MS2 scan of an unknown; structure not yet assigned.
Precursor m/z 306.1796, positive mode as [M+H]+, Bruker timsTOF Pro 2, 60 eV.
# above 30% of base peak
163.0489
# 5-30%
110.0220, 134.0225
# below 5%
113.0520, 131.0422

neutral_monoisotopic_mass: 305.1715
What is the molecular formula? C14H22F3N3O
What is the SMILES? n1cc(CN(C)C2CCC(CO)CC2)c(C(F)(F)F)n1C
